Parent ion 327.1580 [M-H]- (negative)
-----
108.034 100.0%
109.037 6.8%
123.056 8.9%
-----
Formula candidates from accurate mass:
C16H20N6O2 (+1.5 ppm), C17H29O2PS (+8.2 ppm), C10H25ClN6O4 (+8.2 ppm), C13H30ClN2O3P (-9.1 ppm), C14H30Cl2N2O2 (-9.6 ppm); 44 CHNOPSFCl formulas within 10 ppm
Give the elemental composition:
C16H20N6O2
Fragment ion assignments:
123.056 C6H7N2O-
Deduced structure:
COc1ccc(NC(=O)NC2CCN(c3ncccn3)CC2)cn1
Instrument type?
Bruker timsTOF Pro 2
Collision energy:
40 eV
Collision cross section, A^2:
190.6
